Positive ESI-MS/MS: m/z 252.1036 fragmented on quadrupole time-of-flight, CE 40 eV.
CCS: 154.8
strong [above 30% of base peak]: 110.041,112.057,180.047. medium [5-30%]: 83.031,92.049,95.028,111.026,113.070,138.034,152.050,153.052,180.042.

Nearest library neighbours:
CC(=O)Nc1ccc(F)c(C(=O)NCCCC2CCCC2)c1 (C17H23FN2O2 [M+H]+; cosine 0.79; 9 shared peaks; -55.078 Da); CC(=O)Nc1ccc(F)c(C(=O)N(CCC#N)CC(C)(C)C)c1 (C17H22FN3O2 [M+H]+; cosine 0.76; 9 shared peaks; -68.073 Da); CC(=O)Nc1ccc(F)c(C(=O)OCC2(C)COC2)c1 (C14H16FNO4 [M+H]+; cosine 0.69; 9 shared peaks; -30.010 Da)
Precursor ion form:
[M+H]+
Anyone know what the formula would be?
C13H14FNO3
Determine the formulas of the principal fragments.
180.047 C9H7FNO2+; 152.050 C8H7FNO+; 112.057 C6H7FN+; 111.026 C6H4FO+; 110.041 C6H5FN+; 95.028 C6H4F+; 92.049 C6H6N+
Give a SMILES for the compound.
c1c(NC(C)=O)ccc(F)c1C(=O)OCC1CC1
